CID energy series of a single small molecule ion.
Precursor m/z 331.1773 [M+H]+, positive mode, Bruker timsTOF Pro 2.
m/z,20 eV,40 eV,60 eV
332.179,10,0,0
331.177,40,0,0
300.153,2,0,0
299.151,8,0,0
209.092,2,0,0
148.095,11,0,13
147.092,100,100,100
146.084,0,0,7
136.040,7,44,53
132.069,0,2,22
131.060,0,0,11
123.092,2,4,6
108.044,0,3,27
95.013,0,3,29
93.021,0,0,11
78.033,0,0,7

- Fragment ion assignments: 147.092 C9H11N2+, 136.040 C7H6NO2+, 132.069 C8H8N2+, 131.060 C8H7N2+, 108.044 C6H6NO+, 95.013 C5H3O2+
- Chemical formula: C17H22N4O3
- SMILES: COc1ccc(C(=O)N2CC(OC)CC2c2nc(C)c(C)[nH]2)cn1
